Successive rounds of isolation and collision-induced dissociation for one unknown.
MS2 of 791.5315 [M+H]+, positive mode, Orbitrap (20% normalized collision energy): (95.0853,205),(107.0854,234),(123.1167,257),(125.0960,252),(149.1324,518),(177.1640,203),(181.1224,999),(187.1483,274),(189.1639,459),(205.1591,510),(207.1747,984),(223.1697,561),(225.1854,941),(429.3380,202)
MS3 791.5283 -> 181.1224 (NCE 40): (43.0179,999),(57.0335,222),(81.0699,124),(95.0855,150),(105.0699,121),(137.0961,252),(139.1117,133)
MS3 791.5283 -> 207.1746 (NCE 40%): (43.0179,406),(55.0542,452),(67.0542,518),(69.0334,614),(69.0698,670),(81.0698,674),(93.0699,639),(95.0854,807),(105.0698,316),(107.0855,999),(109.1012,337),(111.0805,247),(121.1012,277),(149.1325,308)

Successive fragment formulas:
C45H75O11+ -(C34H58O9)-> C11H17O2+
1. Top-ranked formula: C45H74O11
2. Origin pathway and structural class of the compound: Polyketides > Macrolides > Oligomycins
3. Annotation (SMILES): C1(CC(C)O)OC2(CCC1C)OC1CCC(CC)C=CC=CCC(C)C(O)C(C)(O)C(=O)C(C)C(O)C(C)C(=O)C(C)C(O)C(C)C=CC(=O)OC(C1C)C2C
4. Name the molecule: Oligomycin A
